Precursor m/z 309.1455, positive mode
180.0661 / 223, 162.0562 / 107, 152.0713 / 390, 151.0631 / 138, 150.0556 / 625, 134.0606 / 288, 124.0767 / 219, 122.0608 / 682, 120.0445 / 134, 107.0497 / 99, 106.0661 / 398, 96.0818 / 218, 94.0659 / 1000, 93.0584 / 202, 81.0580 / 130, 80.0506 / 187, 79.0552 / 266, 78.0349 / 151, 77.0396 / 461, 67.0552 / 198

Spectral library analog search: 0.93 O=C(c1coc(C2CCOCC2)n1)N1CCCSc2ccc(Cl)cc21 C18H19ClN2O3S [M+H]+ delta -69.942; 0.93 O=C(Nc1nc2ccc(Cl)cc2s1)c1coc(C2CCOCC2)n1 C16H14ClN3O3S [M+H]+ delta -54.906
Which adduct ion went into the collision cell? [M+H]+
How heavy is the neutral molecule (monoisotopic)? 308.1372
Elemental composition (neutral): C15H20N2O5
Precursor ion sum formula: C15H21N2O5+
Determine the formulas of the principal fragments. 150.0556 C8H8NO2+, 122.0608 C7H8NO+, 106.0661 C7H8N+, 94.0659 C6H8N+, 77.0396 C6H5+
Top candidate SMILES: CC1(C)COC(=O)C1NC(=O)c1coc(C2CCOCC2)n1
Instrument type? Bruker timsTOF Pro 2
Collision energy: 60 eV
Collision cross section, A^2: 173.9
